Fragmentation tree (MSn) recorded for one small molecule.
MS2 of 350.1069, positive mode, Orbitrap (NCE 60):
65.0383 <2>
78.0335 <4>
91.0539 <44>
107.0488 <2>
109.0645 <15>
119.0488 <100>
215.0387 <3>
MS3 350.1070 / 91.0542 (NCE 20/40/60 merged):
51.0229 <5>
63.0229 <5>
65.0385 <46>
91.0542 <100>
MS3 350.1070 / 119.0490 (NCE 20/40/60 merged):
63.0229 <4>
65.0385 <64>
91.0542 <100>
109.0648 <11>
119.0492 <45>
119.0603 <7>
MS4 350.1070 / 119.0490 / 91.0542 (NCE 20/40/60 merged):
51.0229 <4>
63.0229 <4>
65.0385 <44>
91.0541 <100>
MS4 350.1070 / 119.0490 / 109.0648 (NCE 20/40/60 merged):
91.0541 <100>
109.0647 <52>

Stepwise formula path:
C18H16N5OS+, minus C11H9N5OS gives C7H7+
C18H16N5OS+, minus C10H9N5S gives C8H7O+, minus CO gives C7H7+
- Adduct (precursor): [M+H]+
- Determine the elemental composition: C18H15N5OS
- Annotated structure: Cc1ccccc1C(=O)NCc1nnc2ccc(-c3ccsc3)nn12
